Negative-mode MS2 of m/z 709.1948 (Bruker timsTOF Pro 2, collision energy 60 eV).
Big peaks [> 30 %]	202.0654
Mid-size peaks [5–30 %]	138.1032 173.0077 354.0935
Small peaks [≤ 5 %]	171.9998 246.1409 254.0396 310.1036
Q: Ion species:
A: [2M-H]-
Q: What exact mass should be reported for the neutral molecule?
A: 355.1002
Q: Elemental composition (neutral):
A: C15H18FN3O4S
Q: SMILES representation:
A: Cc1c(F)cc(C(=O)O)cc1S(=O)(=O)Nc1cnn(C(C)(C)C)c1
